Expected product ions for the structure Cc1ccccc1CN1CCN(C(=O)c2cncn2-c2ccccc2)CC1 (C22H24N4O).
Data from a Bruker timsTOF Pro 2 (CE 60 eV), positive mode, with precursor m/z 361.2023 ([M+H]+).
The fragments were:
[77.0385:0.24] C6H5+
[79.0542:0.25] C6H7+
[89.0386:0.03] C7H5+
[103.0543:0.20] C8H7+
[105.0702:1.00] C8H9+
[116.0499:0.27] C8H6N+
[143.0622:0.05] C9H7N2+
[144.0667:0.03] C9H8N2+
[157.0760:0.03]
[171.0558:0.15] C10H7N2O+
